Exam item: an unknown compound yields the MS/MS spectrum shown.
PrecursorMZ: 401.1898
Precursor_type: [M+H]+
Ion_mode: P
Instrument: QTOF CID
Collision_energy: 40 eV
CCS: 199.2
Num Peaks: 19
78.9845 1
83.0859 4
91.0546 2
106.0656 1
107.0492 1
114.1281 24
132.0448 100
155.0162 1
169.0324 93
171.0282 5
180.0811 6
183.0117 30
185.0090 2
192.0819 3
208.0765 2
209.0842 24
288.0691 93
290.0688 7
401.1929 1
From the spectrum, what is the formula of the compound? C22H28N2O3S
In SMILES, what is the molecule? S(C)(=O)(=O)c1cccc(C(=O)Nc2ccccc2CN(C)C2CCCCC2)c1
Best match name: N-(2-{[cyclohexyl(methyl)amino]methyl}phenyl)-3-methanesulfonylbenzamide
